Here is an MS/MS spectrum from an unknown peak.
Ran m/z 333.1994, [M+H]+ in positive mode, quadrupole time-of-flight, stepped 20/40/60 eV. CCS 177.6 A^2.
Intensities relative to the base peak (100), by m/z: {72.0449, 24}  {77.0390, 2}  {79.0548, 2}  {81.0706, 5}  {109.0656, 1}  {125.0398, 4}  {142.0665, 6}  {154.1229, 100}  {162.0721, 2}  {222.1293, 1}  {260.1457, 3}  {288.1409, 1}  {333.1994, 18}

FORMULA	C16H26F2N2O3
SMILES	CN(C)C(=O)C1CCCC(NC(=O)C(F)(F)C2(O)CCCC2)C1
